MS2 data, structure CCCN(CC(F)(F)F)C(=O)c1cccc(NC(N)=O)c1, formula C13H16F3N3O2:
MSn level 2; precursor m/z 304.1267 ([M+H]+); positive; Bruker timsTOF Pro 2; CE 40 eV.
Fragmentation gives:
major: m/z 106.0106 [C3H2F2NO+], 146.0244 [C8H4NO2+]
moderate: m/z 75.0241, 90.0348, 92.0501, 103.0186, 118.0296, 120.0452, 126.0170 [C3H3F3NO+], 225.0477 [C10H7F2N2O2+], 227.0435 [C10H6F3N2O+], 245.0541 [C10H8F3N2O2+]
minor: m/z 77.0397, 94.0661, 163.0511 [C8H7N2O2+], 174.0532 [C8H7F3N+]
Collision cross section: 164.0
